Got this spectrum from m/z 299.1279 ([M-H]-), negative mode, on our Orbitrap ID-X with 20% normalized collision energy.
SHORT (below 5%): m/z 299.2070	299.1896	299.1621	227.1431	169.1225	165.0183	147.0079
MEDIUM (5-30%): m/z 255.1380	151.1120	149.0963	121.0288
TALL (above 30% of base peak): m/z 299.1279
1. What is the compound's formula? C18H20O4
2. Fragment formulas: 255.1380 C17H19O2-; 227.1431 C16H19O-; 151.1120 C10H15O-; 149.0963 C10H13O-; 147.0079 C8H3O3-; 121.0288 C7H5O2-
3. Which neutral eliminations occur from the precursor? CO2 (carbon dioxide) to 255.1380
4. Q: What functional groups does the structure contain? carboxylic acid; ester; benzene ring
5. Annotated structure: c1ccc(C(=O)O)c(C(=O)OC2CC3CC2C2CCCC32)c1
